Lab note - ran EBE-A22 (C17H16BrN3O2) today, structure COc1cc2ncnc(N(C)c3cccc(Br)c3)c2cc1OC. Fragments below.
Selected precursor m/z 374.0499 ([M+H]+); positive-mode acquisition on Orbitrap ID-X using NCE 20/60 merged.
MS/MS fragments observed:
Mz: [250.098,278.093,312.013,328.008,330.024,344.003,358.019,374.050]
relInt: [5,8,5,5,15,5,41,100]
assignment: ["C15H12N3O+","C16H12N3O2+","C15H11BrN3+","C15H11BrN3O+","C15H13BrN3O+","C15H11BrN3O2+","C16H13BrN3O2+","C17H17BrN3O2+"]
